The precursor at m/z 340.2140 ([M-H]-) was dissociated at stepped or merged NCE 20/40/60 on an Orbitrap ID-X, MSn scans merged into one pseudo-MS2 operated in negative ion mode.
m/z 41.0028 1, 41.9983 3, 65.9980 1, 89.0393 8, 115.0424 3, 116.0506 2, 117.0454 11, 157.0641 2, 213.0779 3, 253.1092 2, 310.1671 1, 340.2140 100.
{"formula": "C19H27N5O", "smiles": "CC(C)N(C)CC1CCN(C(=O)c2n[nH]nc2-c2ccccc2)CC1"}
